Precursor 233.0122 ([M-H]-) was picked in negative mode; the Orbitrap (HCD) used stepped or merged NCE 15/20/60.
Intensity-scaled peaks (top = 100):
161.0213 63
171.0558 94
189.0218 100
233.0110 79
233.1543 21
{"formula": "C11H7ClN2O2", "fragments": "189.0218 C10H6ClN2-", "groups": "carboxylic acid, benzene ring, pyrimidine, aryl chloride", "smiles": "O=C(O)c1cc(-c2ccccc2Cl)ncn1"}
